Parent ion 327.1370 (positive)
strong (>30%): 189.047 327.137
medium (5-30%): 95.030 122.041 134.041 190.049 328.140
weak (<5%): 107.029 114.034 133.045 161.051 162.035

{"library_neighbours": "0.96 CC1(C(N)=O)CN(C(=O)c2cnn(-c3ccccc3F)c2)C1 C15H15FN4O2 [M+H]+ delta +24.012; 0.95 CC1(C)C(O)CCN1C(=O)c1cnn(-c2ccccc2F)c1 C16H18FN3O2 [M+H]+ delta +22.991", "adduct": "[M+H]+", "candidate_formulas": "C16H15FN6O (+1.8 ppm), C12H20F2N2O6 (+2.4 ppm), C18H24ClFS (+8.0 ppm), C7H18F4N6O4 (-8.7 ppm); 55 CHNOPSFCl formulas within 10 ppm", "formula": "C16H15FN6O", "smiles": "Cn1c(NC(=O)c2cnn(-c3ccccc3F)c2)nnc1C1CC1", "name": "N-(5-cyclopropyl-4-methyl-4H-1,2,4-triazol-3-yl)-1-(2-fluorophenyl)-1H-pyrazole-4-carboxamide", "instrument": "Bruker timsTOF Pro 2", "collision_energy": "stepped 20/40/60 eV", "ccs": "180.5"}
